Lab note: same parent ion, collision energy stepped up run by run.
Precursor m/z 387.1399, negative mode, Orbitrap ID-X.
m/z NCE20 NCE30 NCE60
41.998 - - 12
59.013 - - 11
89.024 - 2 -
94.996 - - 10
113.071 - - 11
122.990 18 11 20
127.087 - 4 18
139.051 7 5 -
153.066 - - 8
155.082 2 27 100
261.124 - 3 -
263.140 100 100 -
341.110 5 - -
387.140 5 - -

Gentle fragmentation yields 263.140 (C14H19N2O3-) as the main ion, while stronger fragmentation makes 155.082 (C7H11N2O2-) the main ion.
ADDUCT: [M-H]-
FRAGMENTS: 263.140 C14H19N2O3-, 155.082 C7H11N2O2-, 127.087 C6H11N2O-, 122.990 C6H3OS-, 113.071 C5H9N2O-, 94.996 C5H3S-, 41.998 CNO-
FORMULA: C20H24N2O4S
SMILES: COc1ccc(C(O)CNC(=O)C2CCCN2C(=O)Cc2cccs2)cc1
